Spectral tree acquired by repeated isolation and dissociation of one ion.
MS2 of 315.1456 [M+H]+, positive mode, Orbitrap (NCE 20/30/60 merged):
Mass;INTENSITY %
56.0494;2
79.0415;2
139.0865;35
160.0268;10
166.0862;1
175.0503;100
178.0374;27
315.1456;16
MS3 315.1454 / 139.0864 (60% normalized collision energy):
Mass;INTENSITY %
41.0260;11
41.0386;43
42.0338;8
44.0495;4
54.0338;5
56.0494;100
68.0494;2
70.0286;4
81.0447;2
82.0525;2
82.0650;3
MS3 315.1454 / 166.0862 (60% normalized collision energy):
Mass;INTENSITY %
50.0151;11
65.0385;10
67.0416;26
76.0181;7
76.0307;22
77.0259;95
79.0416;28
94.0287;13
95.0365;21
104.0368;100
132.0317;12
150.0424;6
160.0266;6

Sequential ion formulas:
C16H19N4O3+, minus C9H8N2O2 gives C7H11N2O+
Question: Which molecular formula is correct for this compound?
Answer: C16H18N4O3
Question: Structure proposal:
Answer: n1cc(C(=O)N2CCN(C3CC3)C(=O)C2)c2c(OC)cccn12
